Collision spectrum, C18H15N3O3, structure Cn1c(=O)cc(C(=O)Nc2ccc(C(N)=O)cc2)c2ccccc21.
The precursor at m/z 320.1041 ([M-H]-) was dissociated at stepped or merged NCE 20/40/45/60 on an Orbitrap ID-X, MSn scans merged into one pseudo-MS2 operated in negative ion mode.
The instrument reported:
strong (>30%): 320.1030 [C18H14N3O3-]
medium (5-30%): 158.0604 [C10H8NO-] 161.0348 [C8H5N2O2-] 41.9982 [CNO-] 144.0452 [C9H6NO-] 160.0400 176.0709
weak (<5%): 130.0660 [C9H8N-] 143.0370 [C9H5NO-] 116.0506 [C8H6N-] 132.0449 [C8H6NO-] 132.0819 [C9H10N-]
